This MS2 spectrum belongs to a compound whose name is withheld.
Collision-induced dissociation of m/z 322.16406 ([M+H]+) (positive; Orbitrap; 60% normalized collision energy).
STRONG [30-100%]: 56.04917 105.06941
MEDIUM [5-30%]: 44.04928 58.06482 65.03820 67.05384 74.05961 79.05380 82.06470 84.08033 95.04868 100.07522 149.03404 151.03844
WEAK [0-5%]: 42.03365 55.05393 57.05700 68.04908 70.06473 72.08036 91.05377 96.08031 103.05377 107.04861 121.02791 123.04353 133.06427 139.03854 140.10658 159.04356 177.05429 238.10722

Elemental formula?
C17H23NO5
Tentative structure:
O=C(O)c1ccc(OCC(O)CN2CCOCC23CCC3)cc1
